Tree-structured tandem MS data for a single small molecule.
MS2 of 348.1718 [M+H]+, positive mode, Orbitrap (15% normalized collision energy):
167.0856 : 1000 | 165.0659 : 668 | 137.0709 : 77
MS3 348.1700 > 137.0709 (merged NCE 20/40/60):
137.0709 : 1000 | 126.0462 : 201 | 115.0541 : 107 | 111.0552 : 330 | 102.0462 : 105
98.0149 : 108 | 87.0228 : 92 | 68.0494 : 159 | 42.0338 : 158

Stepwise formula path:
C21H22N3O2+ -(C14H13NO)-> C7H9N2O+
formula	C21H21N3O2
smiles	Cc1ccc(=O)n(C(C)C(=O)NC(c2ccccc2)c2ccccc2)n1
